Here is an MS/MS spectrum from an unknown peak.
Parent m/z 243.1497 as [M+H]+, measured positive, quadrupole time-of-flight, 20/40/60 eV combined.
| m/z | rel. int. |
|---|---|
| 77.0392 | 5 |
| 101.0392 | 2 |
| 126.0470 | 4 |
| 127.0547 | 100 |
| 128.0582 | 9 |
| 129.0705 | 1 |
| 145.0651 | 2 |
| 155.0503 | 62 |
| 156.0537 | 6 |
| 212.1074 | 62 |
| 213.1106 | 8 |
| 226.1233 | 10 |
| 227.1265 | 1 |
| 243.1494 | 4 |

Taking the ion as [M+H]+, the neutral mass is 243.1497 - 1.0073 = 242.1424 Da.
Exam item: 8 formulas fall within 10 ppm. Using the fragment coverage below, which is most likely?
C7H20ClFN6 +0.9 ppm, 49%
C15H18N2O +2.1 ppm, 91%
C8H15FN8 +8.5 ppm, 67%
No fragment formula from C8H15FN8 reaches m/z 155.0503, yet C15H18N2O explains it as C11H7O+.
Consensus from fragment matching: C15H18N2O (+2.1 ppm error, RDBE 8).
Subformula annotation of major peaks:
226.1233 C15H16NO+, loss of ammonia (H3N)
212.1074 C14H14NO+, loss of methylamine (CH5N)
155.0503 C11H7O+, loss of C4H12N2
127.0547 C10H7+, loss of C5H12N2O
126.0470 C10H6+, loss of C5H13N2O
77.0392 C6H5+, loss of C9H14N2O; phenyl
Fragment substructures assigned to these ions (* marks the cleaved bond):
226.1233 *CC(C)N(C)C(=O)c1ccc2ccccc2c1
212.1074 *C(C)N(C)C(=O)c1ccc2ccccc2c1
155.0503 *C(=O)c1ccc2ccccc2c1
127.0547 *c1ccc2ccccc2c1
Assigned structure CN(C(=O)c1ccc2ccccc2c1)C(C)CN; molecular formula C15H18N2O.
